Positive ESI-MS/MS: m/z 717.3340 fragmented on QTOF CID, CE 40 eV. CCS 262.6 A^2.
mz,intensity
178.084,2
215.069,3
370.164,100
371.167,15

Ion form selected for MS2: [2M+Na]+
Neutral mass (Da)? 347.1733
Which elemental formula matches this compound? C19H25NO5
Interpreted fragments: 215.069 C11H12NaO3+
Annotated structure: O=C(O)CCN(C(=O)CC1OCCc2ccccc21)C1CCOCC1
